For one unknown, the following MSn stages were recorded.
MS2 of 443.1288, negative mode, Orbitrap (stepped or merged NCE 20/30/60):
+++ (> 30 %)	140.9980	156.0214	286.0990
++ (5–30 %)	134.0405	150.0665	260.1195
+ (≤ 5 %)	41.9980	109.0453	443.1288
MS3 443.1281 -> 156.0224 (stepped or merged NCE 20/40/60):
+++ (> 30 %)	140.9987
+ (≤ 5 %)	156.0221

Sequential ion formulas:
C22H21ClFN4O3- -(C15H14FN3O2)-> C7H7ClNO-
Note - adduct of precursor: [M-H]-. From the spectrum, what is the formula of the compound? C22H22ClFN4O3. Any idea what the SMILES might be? C1CCC(c2nnc(Cc3ccc(F)cc3)o2)CN1C(=O)Nc1cc(Cl)ccc1OC.
